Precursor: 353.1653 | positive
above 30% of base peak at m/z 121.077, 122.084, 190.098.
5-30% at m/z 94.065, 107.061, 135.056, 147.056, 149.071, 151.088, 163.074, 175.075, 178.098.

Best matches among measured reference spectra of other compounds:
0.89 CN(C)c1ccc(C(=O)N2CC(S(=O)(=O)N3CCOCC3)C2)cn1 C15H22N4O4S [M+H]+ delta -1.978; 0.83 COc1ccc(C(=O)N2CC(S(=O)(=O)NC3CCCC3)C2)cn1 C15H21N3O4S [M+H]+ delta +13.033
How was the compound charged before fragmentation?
[M+H]+
Which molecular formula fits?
C16H24N4O3S
Ring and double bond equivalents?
7
Predicted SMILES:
CN(C)c1ccc(C(=O)N2CC(S(=O)(=O)NC3CCCC3)C2)cn1
Instrument:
Bruker timsTOF Pro 2
Which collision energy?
60 eV
CCS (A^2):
193.8
